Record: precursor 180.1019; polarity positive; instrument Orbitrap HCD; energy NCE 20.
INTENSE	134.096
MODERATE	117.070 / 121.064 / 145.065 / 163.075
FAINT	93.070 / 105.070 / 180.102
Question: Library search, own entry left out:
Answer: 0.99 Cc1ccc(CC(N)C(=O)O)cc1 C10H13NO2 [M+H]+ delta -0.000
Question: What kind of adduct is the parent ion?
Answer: [M+H]+
Question: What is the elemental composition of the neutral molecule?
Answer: C10H13NO2
Question: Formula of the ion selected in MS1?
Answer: C10H14NO2+
Question: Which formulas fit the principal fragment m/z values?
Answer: 145.065 C10H9O+; 134.096 C9H12N+; 117.070 C9H9+
Question: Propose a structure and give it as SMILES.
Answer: Cc1ccccc1CC(N)C(=O)O
